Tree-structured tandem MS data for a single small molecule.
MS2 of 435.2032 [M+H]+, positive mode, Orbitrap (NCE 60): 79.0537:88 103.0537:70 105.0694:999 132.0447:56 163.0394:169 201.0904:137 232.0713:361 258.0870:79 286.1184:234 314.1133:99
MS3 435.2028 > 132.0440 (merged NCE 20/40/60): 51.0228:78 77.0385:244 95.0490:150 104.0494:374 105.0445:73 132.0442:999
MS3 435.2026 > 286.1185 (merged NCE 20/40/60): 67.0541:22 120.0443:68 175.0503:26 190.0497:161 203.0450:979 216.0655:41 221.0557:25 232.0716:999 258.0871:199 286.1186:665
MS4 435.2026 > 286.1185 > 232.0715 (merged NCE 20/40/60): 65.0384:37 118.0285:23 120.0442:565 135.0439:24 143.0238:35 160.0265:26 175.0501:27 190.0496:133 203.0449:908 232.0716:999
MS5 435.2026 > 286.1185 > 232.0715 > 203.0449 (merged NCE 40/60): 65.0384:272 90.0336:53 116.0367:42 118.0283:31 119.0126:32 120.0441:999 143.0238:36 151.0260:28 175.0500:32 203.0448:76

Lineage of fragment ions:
C24H27N4O4+ -(C9H11NO)-> C15H16N3O3+ -(C4H6)-> C11H10N3O3+ -(CH3N)-> C10H7N2O3+
- MolecularFormula: C24H26N4O4
- Annotated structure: COC(=O)c1ccc2c(=O)n(CCc3ccccc3)c(N3CCC(C(N)=O)CC3)nc2c1
- What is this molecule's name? METHYL 2-(4-CARBAMOYLPIPERIDIN-1-YL)-4-OXO-3-(2-PHENYLETHYL)-3,4-DIHYDROQUINAZOLINE-7-CARBOXYLATE
